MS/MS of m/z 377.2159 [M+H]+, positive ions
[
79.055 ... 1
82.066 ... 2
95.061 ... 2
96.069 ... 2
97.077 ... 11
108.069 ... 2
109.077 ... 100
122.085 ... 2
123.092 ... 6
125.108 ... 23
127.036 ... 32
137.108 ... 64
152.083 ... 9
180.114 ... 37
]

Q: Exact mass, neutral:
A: 376.2075
Q: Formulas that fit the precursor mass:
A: C20H26F2N4O (+3.1 ppm), C19H36O3S2 (-5.2 ppm), C16H29FN4O5 (-9.5 ppm); 47 CHNOPSFCl formulas within 10 ppm
Q: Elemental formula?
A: C20H26F2N4O
Q: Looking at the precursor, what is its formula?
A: C20H27F2N4O+
Q: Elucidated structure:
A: CCn1nc(C)c(CNC(=O)NC2(c3ccc(F)cc3F)CCCC2)c1C
Q: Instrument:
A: Bruker timsTOF Pro 2
Q: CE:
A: 60 eV
Q: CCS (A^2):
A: 183.2
